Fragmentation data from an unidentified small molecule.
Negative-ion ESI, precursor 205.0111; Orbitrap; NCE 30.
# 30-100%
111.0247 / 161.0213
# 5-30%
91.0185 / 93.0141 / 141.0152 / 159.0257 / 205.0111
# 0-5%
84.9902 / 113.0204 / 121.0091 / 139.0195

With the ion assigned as [M-H]-, the free molecule has mass 205.0111 + 1.0073 = 206.0184.
Only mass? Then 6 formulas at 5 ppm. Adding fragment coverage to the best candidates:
C6H10N2O2S2 0.0 ppm, 3%
C11H4F2O2 +2.1 ppm, 27%
C6H2N6O3 -2.2 ppm, 20%
C14H6S -3.1 ppm, 0%
C8H5F3O3 -3.4 ppm, 89%
Going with C8H5F3O3 here - most fragments fit it, -3.4 ppm off, RDBE 5.
Subformula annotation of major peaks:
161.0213 C7H4F3O-, loss of carbon dioxide (CO2)
141.0152 C7H3F2O-, loss of CHFO2
121.0091 C7H2FO-, loss of CH2F2O2
113.0204 C6H3F2-, loss of C2HFO3
111.0247 C6H4FO-, loss of C2F2O2
93.0141 C6H2F-, loss of C2H2F2O3
91.0185 C6H3O-, loss of C2HF3O2
The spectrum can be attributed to 4-(difluoromethoxy)-3-fluorobenzoic acid, C8H5F3O3, O=C(O)c1ccc(OC(F)F)c(F)c1.
